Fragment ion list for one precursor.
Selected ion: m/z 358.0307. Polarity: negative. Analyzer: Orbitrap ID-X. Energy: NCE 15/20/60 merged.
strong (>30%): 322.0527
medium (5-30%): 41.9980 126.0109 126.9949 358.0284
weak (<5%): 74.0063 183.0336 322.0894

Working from [M+Cl]-: M = 358.0307 - 34.9694 = 323.0613 Da.
formula_candidates=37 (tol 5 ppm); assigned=C13H14ClN5OS; error=+1.7 ppm; rdbe=9
Key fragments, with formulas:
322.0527 C13H13ClN5OS-, loss of hydrogen chloride (ClH)
41.9980 CNO-, loss of C12H14Cl2N4S; cyanate
Correct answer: Cc1nnc(N2CC(NC(=O)Nc3cccc(Cl)c3)C2)s1 with formula C13H14ClN5OS
